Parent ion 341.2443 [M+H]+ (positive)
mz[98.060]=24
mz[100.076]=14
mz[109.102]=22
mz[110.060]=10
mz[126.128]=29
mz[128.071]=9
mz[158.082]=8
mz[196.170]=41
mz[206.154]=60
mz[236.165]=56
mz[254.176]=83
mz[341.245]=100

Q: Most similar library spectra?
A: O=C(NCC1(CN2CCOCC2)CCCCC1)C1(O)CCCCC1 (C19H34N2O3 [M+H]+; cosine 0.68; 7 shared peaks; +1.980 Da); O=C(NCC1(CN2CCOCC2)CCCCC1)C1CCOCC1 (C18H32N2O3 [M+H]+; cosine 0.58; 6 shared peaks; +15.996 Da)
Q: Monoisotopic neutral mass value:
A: 340.2362
Q: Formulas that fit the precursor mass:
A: C18H32N2O4 (+2.4 ppm), C16H29FN6O (-4.9 ppm), C13H33ClN6O2 (+4.9 ppm), C13H30F2N6O2 (-8.3 ppm), C14H34FN4O2P (-9.8 ppm); 19 CHNOPSFCl formulas within 10 ppm
Q: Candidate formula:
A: C18H32N2O4
Q: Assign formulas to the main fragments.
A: 254.176 C14H24NO3+; 236.165 C14H22NO2+; 206.154 C13H20NO+; 196.170 C12H22NO+; 126.128 C8H16N+
Q: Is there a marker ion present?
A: 100.076 = methylene-morpholinium
Q: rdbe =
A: 4
Q: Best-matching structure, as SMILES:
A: O=C(NCC1(CN2CCOCC2)CCCCC1)C1(O)CCOCC1
Q: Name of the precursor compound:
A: 4-hydroxy-N-({1-[(morpholin-4-yl)methyl]cyclohexyl}methyl)oxane-4-carboxamide
Q: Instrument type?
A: Bruker timsTOF Pro 2
Q: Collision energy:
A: 40 eV
Q: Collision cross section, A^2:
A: 181.1
